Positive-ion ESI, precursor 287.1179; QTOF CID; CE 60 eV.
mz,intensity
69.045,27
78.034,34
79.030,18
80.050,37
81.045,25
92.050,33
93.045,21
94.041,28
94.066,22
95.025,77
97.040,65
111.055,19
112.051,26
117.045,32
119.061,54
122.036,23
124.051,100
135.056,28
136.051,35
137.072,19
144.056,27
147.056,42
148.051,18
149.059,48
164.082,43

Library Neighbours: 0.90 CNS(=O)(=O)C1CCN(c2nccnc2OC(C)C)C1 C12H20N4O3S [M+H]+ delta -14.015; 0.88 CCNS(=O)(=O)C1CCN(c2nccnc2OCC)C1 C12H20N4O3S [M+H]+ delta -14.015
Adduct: [M+H]+
Candidate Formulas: C11H24ClO4P (+1.9 ppm), C11H18N4O3S (+2.3 ppm), C8H17ClF2N6O (-5.0 ppm), C17H19O2P (-5.7 ppm), C10H21Cl2FN4 (-7.4 ppm); 32 CHNOPSFCl formulas within 10 ppm
Formula: C11H18N4O3S
Rdbe: 5
Smiles: CCCOc1nccnc1N1CCC(S(N)(=O)=O)C1
